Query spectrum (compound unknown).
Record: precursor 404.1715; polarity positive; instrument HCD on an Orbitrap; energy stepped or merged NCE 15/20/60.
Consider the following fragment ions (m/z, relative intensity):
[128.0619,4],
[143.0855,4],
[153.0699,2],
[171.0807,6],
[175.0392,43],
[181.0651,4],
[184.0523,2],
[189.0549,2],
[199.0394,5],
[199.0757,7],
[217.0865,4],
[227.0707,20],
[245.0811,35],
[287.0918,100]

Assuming [M+NH4]+, subtracting the adduct gives 404.1715 - 18.0338 = 386.1377 Da for the neutral.
Neutral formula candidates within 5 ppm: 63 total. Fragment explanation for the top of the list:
C12H24F2N6O2S2 +1.7 ppm, 71%
C13H24ClFN4O6 +2.2 ppm, 67%
C12H24FN4O7P +2.6 ppm, 75%
C21H22O7 +2.9 ppm, 100%
Best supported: C21H22O7, mass error +2.9 ppm, RDBE 11.
Here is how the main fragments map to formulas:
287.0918 C16H15O5+, loss of C5H11NO2
245.0811 C14H13O4+, loss of C7H13NO3
227.0707 C14H11O3+, loss of C7H15NO4
199.0757 C13H11O2+, loss of C8H15NO5
199.0394 C12H7O3+, loss of C9H19NO4
175.0392 C10H7O3+, loss of C11H19NO4
171.0807 C12H11O+, loss of C9H15NO6
Pretty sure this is C1(OC(C)=O)C(OC(=O)C(C)=CC)c2c(ccc3ccc(=O)oc23)OC1(C)C - formula checks out as C21H22O7.
Which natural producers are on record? Peucedanum japonicum, Seseli gummiferum, Seseli cuneifolium, Angelica keiskei and 1 more
